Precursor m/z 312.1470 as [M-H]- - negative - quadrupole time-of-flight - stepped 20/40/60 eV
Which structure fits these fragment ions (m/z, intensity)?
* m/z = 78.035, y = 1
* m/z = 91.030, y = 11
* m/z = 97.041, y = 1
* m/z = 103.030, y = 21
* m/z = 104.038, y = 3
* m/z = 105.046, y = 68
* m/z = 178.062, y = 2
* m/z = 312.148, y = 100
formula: C16H19N5O2
smiles: c1(C2OCCC2NC(=O)c2cc(C#N)cn2C)nccn1CC
